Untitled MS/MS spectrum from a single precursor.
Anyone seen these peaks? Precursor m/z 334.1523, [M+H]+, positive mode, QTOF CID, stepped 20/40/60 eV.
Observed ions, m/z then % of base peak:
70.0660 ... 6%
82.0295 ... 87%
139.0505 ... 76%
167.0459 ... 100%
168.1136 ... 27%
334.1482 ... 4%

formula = C15H19N5O4
smiles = c1cc(=O)n(C)c(=O)n1CC(=O)N1CCCC1c1noc(CC)n1
